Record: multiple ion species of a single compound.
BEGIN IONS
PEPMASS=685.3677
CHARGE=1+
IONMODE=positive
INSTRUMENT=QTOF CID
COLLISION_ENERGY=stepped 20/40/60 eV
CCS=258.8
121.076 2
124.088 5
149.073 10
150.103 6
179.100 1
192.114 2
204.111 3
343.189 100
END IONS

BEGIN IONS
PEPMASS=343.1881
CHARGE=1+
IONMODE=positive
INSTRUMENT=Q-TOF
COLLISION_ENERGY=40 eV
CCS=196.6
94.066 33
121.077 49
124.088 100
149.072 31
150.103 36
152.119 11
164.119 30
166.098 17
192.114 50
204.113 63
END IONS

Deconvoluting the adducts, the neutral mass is 342.1802 from 685.3677 as [2M+H]+, 342.1808 from 343.1881 as [M+H]+.
formula	C17H22N6O2
fragments	from the [2M+H]+ precursor, 343.189 C17H23N6O2+, 150.103 C8H12N3+, 149.073 C8H9N2O+, 124.088 C6H10N3+
name	N-[1-(1,3-dimethyl-1H-pyrazol-5-yl)-2-oxopyrrolidin-3-yl]-2-(dimethylamino)pyridine-4-carboxamide
smiles	Cc1cc(N2CCC(NC(=O)c3ccnc(N(C)C)c3)C2=O)n(C)n1
